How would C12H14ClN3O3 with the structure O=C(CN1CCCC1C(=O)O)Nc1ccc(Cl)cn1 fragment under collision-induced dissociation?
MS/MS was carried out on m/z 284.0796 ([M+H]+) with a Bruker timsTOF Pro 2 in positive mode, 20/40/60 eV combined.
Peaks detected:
100.0766:56 110.0609:11 111.9959:11 128.0715:100 141.0224:26 169.0173:93 238.0751:26 284.0805:29
